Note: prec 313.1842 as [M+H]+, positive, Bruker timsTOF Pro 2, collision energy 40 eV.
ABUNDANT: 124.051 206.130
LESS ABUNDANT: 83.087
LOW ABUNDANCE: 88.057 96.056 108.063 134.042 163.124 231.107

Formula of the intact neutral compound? C15H22F2N4O. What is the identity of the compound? N-(3-cyclohexyl-1-methyl-1H-pyrazol-4-yl)-3,3-difluoropyrrolidine-1-carboxamide. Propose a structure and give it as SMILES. Cn1cc(NC(=O)N2CCC(F)(F)C2)c(C2CCCCC2)n1.
